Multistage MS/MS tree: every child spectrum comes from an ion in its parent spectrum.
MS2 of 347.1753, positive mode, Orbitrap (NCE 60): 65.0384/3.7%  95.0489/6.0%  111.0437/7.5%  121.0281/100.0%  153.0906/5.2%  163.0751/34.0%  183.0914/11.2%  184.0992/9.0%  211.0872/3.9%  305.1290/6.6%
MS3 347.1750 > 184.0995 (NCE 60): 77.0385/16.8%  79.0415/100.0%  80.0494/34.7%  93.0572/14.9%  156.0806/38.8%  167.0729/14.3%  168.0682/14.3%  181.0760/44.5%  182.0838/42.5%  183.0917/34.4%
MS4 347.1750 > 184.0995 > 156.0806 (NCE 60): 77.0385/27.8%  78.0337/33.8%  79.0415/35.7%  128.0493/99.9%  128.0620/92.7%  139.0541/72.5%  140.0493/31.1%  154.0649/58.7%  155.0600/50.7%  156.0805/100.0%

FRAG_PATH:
C22H23N2O2+ -(C10H11O2)-> C12H12N2+ -(CH2N)-> C11H10N+
Question: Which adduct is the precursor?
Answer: [M+H]+
Question: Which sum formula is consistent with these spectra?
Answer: C22H22N2O2
Question: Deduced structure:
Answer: CCCOc1cccc(C(=O)Nc2ccc(Cc3ccncc3)cc2)c1
